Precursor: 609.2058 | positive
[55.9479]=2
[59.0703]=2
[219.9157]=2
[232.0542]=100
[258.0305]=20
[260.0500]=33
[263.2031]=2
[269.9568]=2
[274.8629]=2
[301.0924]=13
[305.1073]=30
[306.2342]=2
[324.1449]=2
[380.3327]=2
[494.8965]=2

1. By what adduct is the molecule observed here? [2M+H]+
2. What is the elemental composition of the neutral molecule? C14H16N4O2S
3. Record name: N,N-dimethyl-1-{thieno[3,2-d]pyrimidine-4-carbonyl}pyrrolidine-2-carboxamide
4. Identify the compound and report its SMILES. CN(C)C(=O)C1CCCN1C(=O)c1ncnc2ccsc12
5. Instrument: Bruker timsTOF Pro 2
6. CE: 40 eV
7. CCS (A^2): 221.3
